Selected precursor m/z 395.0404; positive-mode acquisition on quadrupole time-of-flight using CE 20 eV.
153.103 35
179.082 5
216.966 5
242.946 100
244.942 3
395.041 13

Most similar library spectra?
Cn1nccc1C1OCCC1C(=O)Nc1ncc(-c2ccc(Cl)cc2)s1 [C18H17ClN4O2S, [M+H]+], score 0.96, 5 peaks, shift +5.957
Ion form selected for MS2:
[M+H]+
Molecular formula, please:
C16H15ClN4O2S2
Fragment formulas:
242.946 C8H4ClN2OS2+, 216.966 C7H6ClN2S2+, 153.103 C8H13N2O+
Assigned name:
(2R,3R)-N-[4-(5-chlorothiophen-2-yl)-1,3-thiazol-2-yl]-2-(1-methyl-1H-pyrazol-5-yl)oxolane-3-carboxamide
Identify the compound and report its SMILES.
Cn1nccc1C1OCCC1C(=O)Nc1nc(-c2ccc(Cl)s2)cs1
